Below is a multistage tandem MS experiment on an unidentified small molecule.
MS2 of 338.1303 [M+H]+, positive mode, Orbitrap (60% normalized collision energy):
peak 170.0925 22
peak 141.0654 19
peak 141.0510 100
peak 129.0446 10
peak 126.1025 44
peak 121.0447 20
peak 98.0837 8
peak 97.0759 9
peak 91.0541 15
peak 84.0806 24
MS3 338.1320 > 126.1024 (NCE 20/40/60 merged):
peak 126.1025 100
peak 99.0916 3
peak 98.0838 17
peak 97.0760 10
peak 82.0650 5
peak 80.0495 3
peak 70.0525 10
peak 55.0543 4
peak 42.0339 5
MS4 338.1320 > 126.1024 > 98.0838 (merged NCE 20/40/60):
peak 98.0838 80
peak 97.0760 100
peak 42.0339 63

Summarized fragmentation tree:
C16H18F2N3O3+ -(C10H6F2O3)-> C6H12N3+ -(CH2N)-> C5H10N2+
Q: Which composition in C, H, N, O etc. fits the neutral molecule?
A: C16H17F2N3O3
Q: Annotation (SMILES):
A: O=C(CCc1cccc(F)c1F)N1CCCC(c2n[nH]c(=O)o2)C1
